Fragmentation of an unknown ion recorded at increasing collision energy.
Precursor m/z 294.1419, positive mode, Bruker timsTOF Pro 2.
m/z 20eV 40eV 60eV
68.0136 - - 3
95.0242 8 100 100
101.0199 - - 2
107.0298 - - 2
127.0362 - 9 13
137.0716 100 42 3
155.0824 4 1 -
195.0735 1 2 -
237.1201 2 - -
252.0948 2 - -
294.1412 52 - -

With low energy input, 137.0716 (C7H9N2O+) is the prominent product ion; with high energy input, 95.0242 (C4H3N2O+) is.
Q: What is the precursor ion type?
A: [M+H]+
Q: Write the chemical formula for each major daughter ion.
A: 137.0716 C7H9N2O+; 127.0362 C7H5F2+; 95.0242 C4H3N2O+
Q: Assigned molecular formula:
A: C15H17F2N3O
Q: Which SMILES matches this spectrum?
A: CC(C)n1cnc(C(=O)N(C)Cc2cc(F)cc(F)c2)c1
